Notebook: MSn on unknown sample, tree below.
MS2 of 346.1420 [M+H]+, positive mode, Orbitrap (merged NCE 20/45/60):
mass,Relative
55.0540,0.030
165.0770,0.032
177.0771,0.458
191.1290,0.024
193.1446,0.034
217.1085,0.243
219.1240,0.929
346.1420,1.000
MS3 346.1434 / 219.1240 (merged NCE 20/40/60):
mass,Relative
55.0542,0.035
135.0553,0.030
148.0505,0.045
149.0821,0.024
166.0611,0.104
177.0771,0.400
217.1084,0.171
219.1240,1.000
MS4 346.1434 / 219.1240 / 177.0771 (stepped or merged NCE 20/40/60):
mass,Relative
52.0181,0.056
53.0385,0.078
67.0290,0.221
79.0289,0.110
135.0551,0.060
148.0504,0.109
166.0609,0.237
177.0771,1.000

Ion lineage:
C17H21ClN5O+, minus C6H6ClN gives C11H15N4O+, minus C3H6 gives C8H9N4O+
Formula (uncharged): C17H20ClN5O
Proposed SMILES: Cc1nc(N2CCCC2)nc(C)c1NC(=O)Nc1ccccc1Cl
